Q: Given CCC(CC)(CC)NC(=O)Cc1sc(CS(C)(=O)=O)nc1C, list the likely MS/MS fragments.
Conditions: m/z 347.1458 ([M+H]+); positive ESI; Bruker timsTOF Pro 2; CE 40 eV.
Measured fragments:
85.011 54
125.030 23 C6H7NS+
126.038 999 C6H8NS+
169.044 30 C7H9N2OS+
170.051 130 C7H10N2OS+
268.161 77 C14H24N2OS+
